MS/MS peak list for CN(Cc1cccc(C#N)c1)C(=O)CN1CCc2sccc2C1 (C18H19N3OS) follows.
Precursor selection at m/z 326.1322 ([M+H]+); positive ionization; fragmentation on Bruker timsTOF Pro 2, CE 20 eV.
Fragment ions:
326.1332	68 <C18H20N3OS+>
216.1140	100 <C12H14N3O+>
159.0926	10 <C10H11N2+>
152.0536	50 <C8H10NS+>
123.0269	8 <C7H7S+>
116.0502	2 <C8H6N+>
Ion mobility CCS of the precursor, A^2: 182.5
